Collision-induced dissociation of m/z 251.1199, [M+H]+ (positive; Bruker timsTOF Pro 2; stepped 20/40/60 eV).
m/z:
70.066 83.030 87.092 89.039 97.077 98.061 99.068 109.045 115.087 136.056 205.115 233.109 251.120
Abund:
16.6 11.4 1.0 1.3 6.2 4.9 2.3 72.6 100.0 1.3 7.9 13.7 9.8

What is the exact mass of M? 250.1118. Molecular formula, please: C13H15FN2O2. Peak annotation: 115.087 C5H11N2O+; 109.045 C7H6F+; 70.066 C4H8N+. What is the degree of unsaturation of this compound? 7. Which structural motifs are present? amide; lactam; benzene ring; aryl fluoride. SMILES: O=C(Cc1cccc(F)c1)NC1CCCNC1=O.
